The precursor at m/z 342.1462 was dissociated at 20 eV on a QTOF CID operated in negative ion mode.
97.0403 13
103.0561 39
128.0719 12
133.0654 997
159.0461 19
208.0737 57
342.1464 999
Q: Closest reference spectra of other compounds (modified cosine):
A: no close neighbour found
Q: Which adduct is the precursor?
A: [M-H]-
Q: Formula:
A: C18H21N3O4
Q: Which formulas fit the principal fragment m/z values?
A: 208.0737 C9H10N3O3-, 133.0654 C9H9O-, 103.0561 C8H7-
Q: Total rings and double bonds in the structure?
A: 10
Q: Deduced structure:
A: Cn1cc(OC2COCC2NC(=O)Cc2ccc3c(c2)COC3)cn1
